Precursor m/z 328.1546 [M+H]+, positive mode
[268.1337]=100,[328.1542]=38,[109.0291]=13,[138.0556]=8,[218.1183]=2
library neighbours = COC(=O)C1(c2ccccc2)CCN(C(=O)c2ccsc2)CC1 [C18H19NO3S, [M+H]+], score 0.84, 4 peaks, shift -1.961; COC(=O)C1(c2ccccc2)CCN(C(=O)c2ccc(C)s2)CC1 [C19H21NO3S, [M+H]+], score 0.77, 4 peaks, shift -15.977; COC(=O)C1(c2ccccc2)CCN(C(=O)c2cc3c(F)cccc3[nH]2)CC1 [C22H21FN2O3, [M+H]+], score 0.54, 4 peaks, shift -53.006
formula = C19H21NO4
smiles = COC(=O)C1(c2ccccc2)CCN(C(=O)c2occc2C)CC1
name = methyl 1-(3-methylfuran-2-carbonyl)-4-phenylpiperidine-4-carboxylate
instrument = Bruker timsTOF Pro 2
collision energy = 20 eV
ccs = 178.3
